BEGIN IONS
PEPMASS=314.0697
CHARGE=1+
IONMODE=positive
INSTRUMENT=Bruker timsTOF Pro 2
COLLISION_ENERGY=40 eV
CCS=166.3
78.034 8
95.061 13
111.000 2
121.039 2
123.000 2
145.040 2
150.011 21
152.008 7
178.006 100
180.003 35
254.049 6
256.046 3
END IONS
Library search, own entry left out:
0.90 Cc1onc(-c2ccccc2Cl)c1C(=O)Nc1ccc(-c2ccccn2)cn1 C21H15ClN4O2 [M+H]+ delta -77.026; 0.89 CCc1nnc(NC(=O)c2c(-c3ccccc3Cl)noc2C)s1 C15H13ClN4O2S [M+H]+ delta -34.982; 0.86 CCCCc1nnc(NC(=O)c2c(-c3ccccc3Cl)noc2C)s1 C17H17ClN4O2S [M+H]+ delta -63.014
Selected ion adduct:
[M+H]+
State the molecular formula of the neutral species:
C16H12ClN3O2
Functional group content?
amide; benzene ring; pyridine; aryl chloride
Annotated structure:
c1ccnc(NC(=O)c2c(-c3ccccc3Cl)noc2C)c1
